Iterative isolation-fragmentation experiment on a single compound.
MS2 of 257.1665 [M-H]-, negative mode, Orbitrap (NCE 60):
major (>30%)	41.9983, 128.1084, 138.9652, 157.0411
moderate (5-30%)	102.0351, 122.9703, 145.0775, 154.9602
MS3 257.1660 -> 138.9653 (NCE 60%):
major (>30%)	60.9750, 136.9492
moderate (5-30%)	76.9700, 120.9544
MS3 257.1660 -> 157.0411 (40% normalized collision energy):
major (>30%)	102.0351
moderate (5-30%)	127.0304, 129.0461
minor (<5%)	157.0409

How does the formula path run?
C16H21N2O- -(C7H16)-> C9H5N2O-
- Provide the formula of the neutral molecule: C16H22N2O
- Enter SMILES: Cc1[nH]c2ccccc2c1NC(=O)CCC(C)(C)C
